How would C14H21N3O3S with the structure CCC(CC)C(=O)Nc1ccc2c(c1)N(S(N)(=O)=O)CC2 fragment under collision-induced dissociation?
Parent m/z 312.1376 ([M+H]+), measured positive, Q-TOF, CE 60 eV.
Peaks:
- low abundance (<5%): 89.039
- less abundant (5-30%): 77.039, 79.055, 116.050, 117.057, 132.069, 133.076
- abundant (>30%): 106.065
